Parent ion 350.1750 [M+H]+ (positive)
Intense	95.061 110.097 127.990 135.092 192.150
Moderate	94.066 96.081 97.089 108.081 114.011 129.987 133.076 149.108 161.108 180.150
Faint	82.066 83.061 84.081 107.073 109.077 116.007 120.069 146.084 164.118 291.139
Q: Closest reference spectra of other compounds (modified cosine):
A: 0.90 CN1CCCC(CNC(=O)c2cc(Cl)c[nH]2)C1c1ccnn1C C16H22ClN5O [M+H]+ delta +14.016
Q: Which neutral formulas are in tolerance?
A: C14H25ClFN5O2 (-1.0 ppm), C17H24ClN5O (+2.2 ppm), C17H32ClNS2 (+3.6 ppm), C12H24ClF4N5 (+6.0 ppm), C12H21F6N5 (-6.8 ppm); 47 CHNOPSFCl formulas within 10 ppm
Q: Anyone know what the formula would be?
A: C17H24ClN5O
Q: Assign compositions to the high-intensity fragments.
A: 192.150 C11H18N3+, 161.108 C10H13N2+, 135.092 C8H11N2+, 127.990 C5H3ClNO+, 110.097 C7H12N+, 97.089 C6H11N+, 96.081 C6H10N+, 95.061 C5H7N2+
Q: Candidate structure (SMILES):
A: CN(CC1CCCN(C)C1c1ccnn1C)C(=O)c1cc(Cl)c[nH]1
Q: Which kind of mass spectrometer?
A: Bruker timsTOF Pro 2
Q: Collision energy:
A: 40 eV
Q: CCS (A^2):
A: 185.2
